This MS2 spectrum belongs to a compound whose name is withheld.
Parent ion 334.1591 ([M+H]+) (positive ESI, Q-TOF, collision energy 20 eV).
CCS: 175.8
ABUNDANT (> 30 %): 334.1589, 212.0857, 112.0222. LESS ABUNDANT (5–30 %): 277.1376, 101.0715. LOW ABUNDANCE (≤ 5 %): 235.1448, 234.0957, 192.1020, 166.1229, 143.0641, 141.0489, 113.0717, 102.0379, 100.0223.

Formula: C17H23N3O2S
Name: 1-[2-(2,6-dimethylphenoxy)ethyl]-3-methyl-3-[(4-methyl-1,3-thiazol-5-yl)methyl]urea
Smiles: c1(OCCNC(=O)N(C)Cc2scnc2C)c(C)cccc1C
